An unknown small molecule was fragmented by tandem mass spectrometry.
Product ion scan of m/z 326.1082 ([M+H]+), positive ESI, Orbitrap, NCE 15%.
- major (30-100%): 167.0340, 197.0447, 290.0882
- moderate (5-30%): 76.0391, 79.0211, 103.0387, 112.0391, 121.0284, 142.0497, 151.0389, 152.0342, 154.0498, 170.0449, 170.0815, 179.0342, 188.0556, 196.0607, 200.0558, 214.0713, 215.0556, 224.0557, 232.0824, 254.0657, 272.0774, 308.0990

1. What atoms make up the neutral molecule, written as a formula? C11H19NO10
2. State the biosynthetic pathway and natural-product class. Carbohydrates / Aminosugars and aminoglycosides
3. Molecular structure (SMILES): O=C(CO)NC1C(O)CC(O)(C(=O)O)OC1C(O)C(O)CO
4. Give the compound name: 3,5-Dideoxy-5-((Hydroxyacetyl)amino)-D-glycero-D-galacto-2-nonulosonic Acid
